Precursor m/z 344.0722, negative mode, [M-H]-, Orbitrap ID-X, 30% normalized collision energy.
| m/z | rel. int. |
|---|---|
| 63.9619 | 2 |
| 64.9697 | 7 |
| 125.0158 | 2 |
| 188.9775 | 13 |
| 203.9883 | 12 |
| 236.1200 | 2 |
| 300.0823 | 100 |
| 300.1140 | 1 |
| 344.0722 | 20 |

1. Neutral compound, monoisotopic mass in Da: 345.0802
2. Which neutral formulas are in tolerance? C10H21Cl2N5O2S (+0.5 ppm), C17H11N7S (-0.5 ppm), C15H20ClNO4S (-2.0 ppm); 45 CHNOPSFCl formulas within 5 ppm
3. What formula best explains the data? C15H20ClNO4S
4. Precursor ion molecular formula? C15H19ClNO4S-
5. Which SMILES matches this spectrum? Cc1ccc(Cl)cc1S(=O)(=O)N1CCCC(CCC(=O)O)C1
